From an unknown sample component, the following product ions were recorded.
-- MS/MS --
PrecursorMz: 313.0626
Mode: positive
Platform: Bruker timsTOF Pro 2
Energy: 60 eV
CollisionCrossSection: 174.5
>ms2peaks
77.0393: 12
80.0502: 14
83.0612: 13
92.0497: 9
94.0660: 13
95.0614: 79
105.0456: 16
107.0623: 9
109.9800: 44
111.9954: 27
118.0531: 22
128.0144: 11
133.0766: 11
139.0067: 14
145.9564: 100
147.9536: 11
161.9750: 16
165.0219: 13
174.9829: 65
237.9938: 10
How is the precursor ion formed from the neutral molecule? [M+H]+. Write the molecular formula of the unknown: C13H14Cl2N4O. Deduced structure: Cn1cc(C2OCCC2Nc2ncc(Cl)cc2Cl)cn1.
